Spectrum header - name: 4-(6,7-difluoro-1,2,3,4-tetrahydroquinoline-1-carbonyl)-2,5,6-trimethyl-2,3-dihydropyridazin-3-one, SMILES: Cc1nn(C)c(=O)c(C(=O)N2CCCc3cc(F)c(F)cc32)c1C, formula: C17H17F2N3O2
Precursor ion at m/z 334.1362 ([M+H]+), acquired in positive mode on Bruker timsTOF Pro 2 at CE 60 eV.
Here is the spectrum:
Product m/z = 68.0501, 80.0499, 92.0497, 108.0447, 109.0763, 136.0396, 137.0711, 165.0660
Abund = 12, 91, 13, 87, 9, 100, 54, 30
ion = C4H6N+, -, -, C6H6NO+, C6H9N2+, C7H6NO2+, C7H9N2O+, C8H9N2O2+
CCS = 168.1
